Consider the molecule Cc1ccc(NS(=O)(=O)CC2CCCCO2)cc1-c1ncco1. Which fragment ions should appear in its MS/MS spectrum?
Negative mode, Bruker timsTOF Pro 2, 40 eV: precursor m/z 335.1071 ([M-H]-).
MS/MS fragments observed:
ABUNDANT [> 30 %] at m/z 172.0647 173.0722.
LESS ABUNDANT [5–30 %] at m/z 335.1076 236.0266 293.0965.
LOW ABUNDANCE [≤ 5 %] at m/z 171.0570 131.0614.
